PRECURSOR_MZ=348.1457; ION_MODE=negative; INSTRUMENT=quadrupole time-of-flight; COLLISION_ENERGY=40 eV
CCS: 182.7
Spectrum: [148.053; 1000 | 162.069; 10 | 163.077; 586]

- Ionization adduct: [M-H]-
- Neutral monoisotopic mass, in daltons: 349.1525
- Molecular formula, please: C18H23NO6
- Can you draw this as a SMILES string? CC=Cc1ccc(OCC(=O)N2CCOC(CC(=O)O)C2)c(OC)c1
